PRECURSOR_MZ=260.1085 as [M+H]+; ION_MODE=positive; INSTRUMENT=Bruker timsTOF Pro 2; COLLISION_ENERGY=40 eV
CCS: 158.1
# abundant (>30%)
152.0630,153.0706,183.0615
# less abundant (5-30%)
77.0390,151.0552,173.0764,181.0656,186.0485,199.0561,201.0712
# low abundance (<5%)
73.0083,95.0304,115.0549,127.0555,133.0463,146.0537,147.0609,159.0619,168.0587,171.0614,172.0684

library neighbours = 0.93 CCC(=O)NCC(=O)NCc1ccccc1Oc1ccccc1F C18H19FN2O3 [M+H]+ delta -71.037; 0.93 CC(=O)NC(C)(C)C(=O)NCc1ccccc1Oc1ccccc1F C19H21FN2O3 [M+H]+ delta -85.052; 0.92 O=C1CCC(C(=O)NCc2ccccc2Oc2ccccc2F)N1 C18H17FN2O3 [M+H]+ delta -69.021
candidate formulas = C15H14FNO2 (+1.4 ppm), C8H11F2N7O (+7.4 ppm), C7H19ClFN5S (-8.3 ppm), C9H19ClFNO4 (+9.9 ppm); 18 CHNOPSFCl formulas within 10 ppm
formula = C15H14FNO2
precursor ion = C15H15FNO2+
fragments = 201.0712 C13H10FO+; 199.0561 C13H8FO+; 186.0485 C12H7FO+; 183.0615 C13H8F+; 173.0764 C12H10F+
diagnostic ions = 77.0390 = phenyl
rdbe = 9
smiles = CC(=O)NCc1ccccc1Oc1ccccc1F
